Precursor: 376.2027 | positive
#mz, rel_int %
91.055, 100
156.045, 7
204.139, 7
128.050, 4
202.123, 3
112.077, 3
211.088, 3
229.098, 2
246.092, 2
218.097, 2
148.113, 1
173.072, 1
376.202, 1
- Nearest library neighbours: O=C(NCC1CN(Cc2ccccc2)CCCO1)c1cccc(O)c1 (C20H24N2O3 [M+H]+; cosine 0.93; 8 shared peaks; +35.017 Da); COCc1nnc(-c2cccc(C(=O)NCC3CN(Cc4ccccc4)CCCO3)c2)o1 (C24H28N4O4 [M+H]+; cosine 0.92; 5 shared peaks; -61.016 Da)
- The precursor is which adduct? [M+H]+
- Candidate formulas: C23H25N3O2 (+2.0 ppm), C22H30ClNO2 (-2.9 ppm), C15H32F2NO5P (-8.5 ppm), C15H26FN5O5 (+9.7 ppm); 59 CHNOPSFCl formulas within 10 ppm
- Top-ranked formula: C23H25N3O2
- Calculated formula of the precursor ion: C23H26N3O2+
- Top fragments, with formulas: 204.139 C13H18NO+; 202.123 C13H16NO+; 156.045 C10H6NO+; 128.050 C9H6N+; 91.055 C7H7+
- Structure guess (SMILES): O=C(NCC1CN(Cc2ccccc2)CCCO1)c1ccnc2ccccc12
- MS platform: Bruker timsTOF Pro 2
- Energy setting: 40 eV
- Collision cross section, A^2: 189.9
